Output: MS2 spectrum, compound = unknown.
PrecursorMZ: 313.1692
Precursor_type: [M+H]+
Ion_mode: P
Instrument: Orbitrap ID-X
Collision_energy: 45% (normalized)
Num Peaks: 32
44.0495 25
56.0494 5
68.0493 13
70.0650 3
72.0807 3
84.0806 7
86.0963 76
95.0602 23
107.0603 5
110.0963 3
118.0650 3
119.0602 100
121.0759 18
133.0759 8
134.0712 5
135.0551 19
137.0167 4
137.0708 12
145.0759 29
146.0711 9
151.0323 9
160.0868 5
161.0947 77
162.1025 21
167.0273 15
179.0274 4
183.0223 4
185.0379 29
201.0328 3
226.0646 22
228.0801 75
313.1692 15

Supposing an [M+H]+ ion, M works out to 313.1692 - 1.0073 = 312.1619 Da.
Of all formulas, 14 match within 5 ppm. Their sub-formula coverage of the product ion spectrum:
C14H24N4O2S -0.2 ppm, 99%
C12H18F2N8 -1.0 ppm, 90%
C22H20N2 -2.3 ppm, 54%
m/z 167.0273 -> C7H7N2OS+ (from C14H24N4O2S); no match within C12H18F2N8.
C14H24N4O2S accounts for the largest share of fragment intensity and is selected (-0.2 ppm, RDBE 5).
Product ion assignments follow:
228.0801 C9H14N3O2S+, loss of C5H11N
226.0646 C9H12N3O2S+, loss of C5H13N
185.0379 C7H9N2O2S+, loss of C7H16N2
162.1025 C9H12N3+, loss of C5H13NO2S
161.0947 C9H11N3+, loss of C5H14NO2S
145.0759 C9H9N2+, loss of C5H16N2O2S
119.0602 C7H7N2+, loss of C7H18N2O2S
86.0963 C5H12N+, loss of C9H13N3O2S
44.0495 C2H6N+, loss of C12H19N3O2S
Give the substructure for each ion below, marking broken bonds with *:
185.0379 *c1ncccc1S(=O)(=O)NCC
162.1025 *c1cccnc1N1CCN(*)CC1
161.0947 *c1cccnc1N1CCN(*)CC1
The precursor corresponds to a C14H24N4O2S species with structure CCNS(=O)(=O)c1cccnc1N1CCN(C(C)C)CC1.
